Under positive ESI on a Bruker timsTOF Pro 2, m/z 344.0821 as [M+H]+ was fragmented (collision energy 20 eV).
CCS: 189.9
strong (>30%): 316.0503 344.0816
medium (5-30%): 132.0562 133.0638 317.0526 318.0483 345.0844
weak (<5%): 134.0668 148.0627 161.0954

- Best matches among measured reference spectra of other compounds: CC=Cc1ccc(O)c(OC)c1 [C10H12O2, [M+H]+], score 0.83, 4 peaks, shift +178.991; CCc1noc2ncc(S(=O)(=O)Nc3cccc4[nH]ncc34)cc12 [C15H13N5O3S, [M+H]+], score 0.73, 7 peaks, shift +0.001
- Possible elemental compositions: C15H13N5O3S (+2.7 ppm), C14H15ClF5NO (-4.1 ppm), C12H17ClF3N3OS (+4.5 ppm), C13H12F3N5OS (+9.8 ppm), C12H15ClFN7S (-9.9 ppm); 94 CHNOPSFCl formulas within 10 ppm
- Deduce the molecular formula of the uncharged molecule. C15H13N5O3S
- Report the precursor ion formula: C15H14N5O3S+
- What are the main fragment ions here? 316.0503 C13H10N5O3S+, 132.0562 C7H6N3+
- Which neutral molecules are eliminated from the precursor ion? C2H4 (ethylene) to 316.0503
- Calc. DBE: 12
- Output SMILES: CCc1noc2ncc(S(=O)(=O)Nc3ccc4cn[nH]c4c3)cc12
